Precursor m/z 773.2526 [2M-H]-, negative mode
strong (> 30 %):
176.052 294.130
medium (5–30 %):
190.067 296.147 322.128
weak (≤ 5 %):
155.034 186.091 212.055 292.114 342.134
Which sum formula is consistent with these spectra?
C21H22FNO3S
Putative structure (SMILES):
CSCc1cc(C(=O)N2CCC(C(=O)O)(c3ccccc3)CC2)ccc1F
Instrument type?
Bruker timsTOF Pro 2
Collision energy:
60 eV
Collision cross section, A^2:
279.0
